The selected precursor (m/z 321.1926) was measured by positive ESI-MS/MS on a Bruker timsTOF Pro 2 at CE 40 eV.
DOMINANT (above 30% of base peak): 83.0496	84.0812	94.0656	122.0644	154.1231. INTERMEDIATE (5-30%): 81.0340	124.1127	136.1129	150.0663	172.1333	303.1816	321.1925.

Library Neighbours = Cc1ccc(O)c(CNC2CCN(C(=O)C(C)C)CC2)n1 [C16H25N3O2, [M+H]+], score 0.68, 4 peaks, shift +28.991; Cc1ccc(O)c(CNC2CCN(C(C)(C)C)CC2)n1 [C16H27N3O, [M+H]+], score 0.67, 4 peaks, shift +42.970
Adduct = [M+H]+
Formula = C16H24N4O3
Fragments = 94.0656 C6H8N+, 84.0812 C5H10N+, 83.0496 C5H7O+
Rdbe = 7
Smiles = CC1(C)CN(C(=O)C2CCCc3[nH]nnc32)CC2(CCOC2)O1
Name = 7,7-dimethyl-9-(4,5,6,7-tetrahydro-1H-1,2,3-benzotriazole-4-carbonyl)-2,6-dioxa-9-azaspiro[4.5]decane
